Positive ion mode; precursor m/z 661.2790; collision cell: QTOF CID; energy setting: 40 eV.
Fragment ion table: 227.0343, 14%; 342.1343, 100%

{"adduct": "[2M+Na]+", "neutral_mass": "319.1445", "formula": "C15H18FN5O2", "name": "N-[1-(3-fluoropyridin-2-yl)-1H-pyrazol-3-yl]-3-(propan-2-yloxy)azetidine-1-carboxamide", "smiles": "CC(C)OC1CN(C(=O)Nc2ccn(-c3ncccc3F)n2)C1"}
